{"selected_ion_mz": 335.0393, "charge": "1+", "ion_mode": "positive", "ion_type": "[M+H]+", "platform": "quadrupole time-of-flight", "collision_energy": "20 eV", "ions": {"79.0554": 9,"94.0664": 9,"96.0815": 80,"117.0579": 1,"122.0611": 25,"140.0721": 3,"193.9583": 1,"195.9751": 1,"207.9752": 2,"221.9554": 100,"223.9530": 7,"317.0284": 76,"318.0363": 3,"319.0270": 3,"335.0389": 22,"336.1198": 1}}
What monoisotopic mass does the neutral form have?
334.0317
Calculated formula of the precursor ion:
C15H16BrN2O2+
Product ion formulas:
317.0284 C15H14BrN2O+; 221.9554 C9H5BrNO+; 122.0611 C7H8NO+; 96.0815 C6H10N+; 94.0664 C6H8N+; 79.0554 C6H7+
Determine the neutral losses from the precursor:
H2O (water) to 317.0284
So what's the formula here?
C15H15BrN2O2
Hydrogen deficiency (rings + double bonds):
9
Annotated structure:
O=C(c1cc2c(Br)cccc2[nH]1)N1CC(O)C2(CC2)C1
